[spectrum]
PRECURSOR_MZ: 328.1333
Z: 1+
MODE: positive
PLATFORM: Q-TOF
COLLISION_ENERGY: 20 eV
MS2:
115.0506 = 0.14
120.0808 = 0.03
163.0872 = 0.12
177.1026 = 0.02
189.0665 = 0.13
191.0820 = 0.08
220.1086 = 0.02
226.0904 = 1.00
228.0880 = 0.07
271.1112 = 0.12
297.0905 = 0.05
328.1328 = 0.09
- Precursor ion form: [M+H]+
- Neutral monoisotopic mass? 327.1253
- Which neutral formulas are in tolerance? C14H21N3O4S (+2.3 ppm), C16H23Cl2N3 (-2.7 ppm), C13H23ClFNO5 (+3.5 ppm), C17H17F4NO (+4.3 ppm), C15H22FN3S2 (+6.4 ppm); 49 CHNOPSFCl formulas within 10 ppm
- Identify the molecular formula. C14H21N3O4S
- Formula, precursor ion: C14H22N3O4S+
- Identify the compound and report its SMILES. CNC(=O)NC(=O)CNc1cccc(CS(=O)(=O)C(C)C)c1
